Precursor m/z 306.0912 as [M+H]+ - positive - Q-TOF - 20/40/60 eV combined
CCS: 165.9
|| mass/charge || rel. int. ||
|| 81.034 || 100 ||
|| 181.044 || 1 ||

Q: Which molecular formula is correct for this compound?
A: C14H15N3O3S
Q: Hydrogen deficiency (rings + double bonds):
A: 9
Q: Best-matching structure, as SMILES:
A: CC(=O)Nc1nc(C(=O)N(Cc2ccco2)C2CC2)cs1
